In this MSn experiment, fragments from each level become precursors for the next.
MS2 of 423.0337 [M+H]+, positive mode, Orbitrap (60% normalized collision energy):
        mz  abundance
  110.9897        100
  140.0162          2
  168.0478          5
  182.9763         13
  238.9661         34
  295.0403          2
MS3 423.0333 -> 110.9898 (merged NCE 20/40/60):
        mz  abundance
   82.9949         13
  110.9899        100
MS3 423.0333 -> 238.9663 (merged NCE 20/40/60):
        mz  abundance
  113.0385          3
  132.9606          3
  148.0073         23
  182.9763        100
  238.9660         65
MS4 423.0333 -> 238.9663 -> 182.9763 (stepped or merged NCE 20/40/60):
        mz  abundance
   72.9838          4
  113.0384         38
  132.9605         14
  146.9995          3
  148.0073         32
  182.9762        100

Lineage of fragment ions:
C19H17Cl2N2O3S+ -(C14H14Cl2N2O2)-> C5H3OS+
C19H17Cl2N2O3S+ -(C8H12N2OS)-> C11H5Cl2O2+ -(C2O2)-> C9H5Cl2+
Q: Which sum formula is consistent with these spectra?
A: C19H16Cl2N2O3S
Q: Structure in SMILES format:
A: O=C(NCCCNC(=O)c1cccs1)c1ccc(-c2ccc(Cl)c(Cl)c2)o1
